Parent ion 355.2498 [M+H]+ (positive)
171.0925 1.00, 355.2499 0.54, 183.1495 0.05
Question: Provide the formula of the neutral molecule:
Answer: C21H30N4O
Question: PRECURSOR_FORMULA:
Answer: C21H31N4O+
Question: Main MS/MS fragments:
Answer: 183.1495 C10H19N2O+, 171.0925 C11H11N2+
Question: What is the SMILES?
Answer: Cc1nn(-c2ccccc2)cc1CNC1CCN(CC2CCCO2)CC1
Question: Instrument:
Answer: Bruker timsTOF Pro 2
Question: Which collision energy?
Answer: 20 eV
Question: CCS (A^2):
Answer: 188.3
